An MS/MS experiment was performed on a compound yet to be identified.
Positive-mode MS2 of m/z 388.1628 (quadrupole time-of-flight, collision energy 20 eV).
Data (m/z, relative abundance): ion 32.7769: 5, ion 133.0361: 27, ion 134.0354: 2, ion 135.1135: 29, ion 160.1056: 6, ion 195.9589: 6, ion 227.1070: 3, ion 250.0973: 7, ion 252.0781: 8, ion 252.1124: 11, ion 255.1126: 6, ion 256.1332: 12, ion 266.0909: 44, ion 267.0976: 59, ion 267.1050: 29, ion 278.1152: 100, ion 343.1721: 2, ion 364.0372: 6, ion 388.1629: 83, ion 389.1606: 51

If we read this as [M+Na]+, the neutral should be 388.1628 - 22.9892 = 365.1736 Da.
Searched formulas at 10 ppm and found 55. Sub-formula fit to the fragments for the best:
C13H27N5O5S +0.8 ppm, 81%
C21H23N3O3 -1.0 ppm, 81%
C16H24ClN7O +1.4 ppm, 83%
C14H23N9OS -2.9 ppm, 83%
C14H20FN9O2 +3.2 ppm, 83%
Coverage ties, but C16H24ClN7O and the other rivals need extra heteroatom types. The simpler C21H23N3O3 is right (-1.0 ppm; RDBE 12).
Peak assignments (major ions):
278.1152 C16H17NNaO2+, loss of C5H6N2O
256.1332 C16H18NO2+, loss of C5H5N2NaO
133.0361 C5H6N2NaO+, loss of C16H17NO2
Substructures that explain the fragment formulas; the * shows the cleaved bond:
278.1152 *CNc1cccc(OCc2cccc(OC)c2)c1C
256.1332 *CNc1cccc(OCc2cccc(OC)c2)c1C
133.0361 *c1noc(C2CC2)n1
So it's O(C)c1cccc(COc2cccc(NCc3noc(C4CC4)n3)c2C)c1, which fits C21H23N3O3.
